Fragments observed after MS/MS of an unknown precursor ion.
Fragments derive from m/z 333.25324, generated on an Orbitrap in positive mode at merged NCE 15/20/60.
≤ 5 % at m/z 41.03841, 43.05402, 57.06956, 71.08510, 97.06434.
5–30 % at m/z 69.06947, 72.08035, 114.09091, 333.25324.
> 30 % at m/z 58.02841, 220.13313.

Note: [M+H]+ assumed; M = 333.25324 - 1.0073 = 332.2460 Da.
Q: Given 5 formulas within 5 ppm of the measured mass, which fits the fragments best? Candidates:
C20H32N2O2 -1.2 ppm, 100%
C15H33ClN6 +1.3 ppm, 68%
C13H32N8S -3.3 ppm, 68%
C13H29FN8O +3.4 ppm, 45%
Discriminating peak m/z 58.02841: C20H32N2O2 explains as C2H4NO+; C15H33ClN6 has no candidate.
C20H32N2O2 accounts for the largest share of fragment intensity and is selected (-1.2 ppm, RDBE 6).
Fragment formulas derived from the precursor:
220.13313 C13H18NO2+, loss of C7H15N
114.09091 C6H12NO+, loss of C14H21NO
97.06434 C6H9O+, loss of C14H24N2O
72.08035 C4H10N+, loss of C16H23NO2
71.08510 C5H11+, loss of C15H22N2O2
69.06947 C5H9+, loss of C15H24N2O2
58.02841 C2H4NO+, loss of C18H29NO
Portions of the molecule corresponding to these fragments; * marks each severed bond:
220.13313 *Cc1ccc(OCC(=O)NC(C)(C)C)cc1
114.09091 *CC(=O)NC(C)(C)C
72.08035 *NC(C)(C)C
58.02841 *CC(=O)N*
The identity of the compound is CC(C)(C)NC(=O)COc1ccc(CNC2CCCCCC2)cc1, formula C20H32N2O2.
